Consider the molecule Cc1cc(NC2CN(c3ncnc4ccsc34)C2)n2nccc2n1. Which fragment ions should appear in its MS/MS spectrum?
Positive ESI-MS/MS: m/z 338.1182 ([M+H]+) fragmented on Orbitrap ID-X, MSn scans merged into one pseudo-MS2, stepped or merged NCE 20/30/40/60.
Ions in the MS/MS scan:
x:56.0493; ab:13; ion:C3H6N+
x:64.0181; ab:5
x:66.0337; ab:4
x:108.0554; ab:7
x:119.0601; ab:8
x:121.0759; ab:6
x:134.0711; ab:4; ion:C7H8N3+
x:135.0009; ab:20; ion:C6H3N2S+
x:149.0820; ab:7; ion:C7H9N4+
x:159.0663; ab:6; ion:C8H7N4+
x:160.0867; ab:6; ion:C9H10N3+
x:172.0742; ab:7; ion:C9H8N4+
x:187.0977; ab:67; ion:C10H11N4+
x:188.0276; ab:5; ion:C9H6N3S+
x:190.0432; ab:59; ion:C9H8N3S+
x:338.1179; ab:100; ion:C16H16N7S+
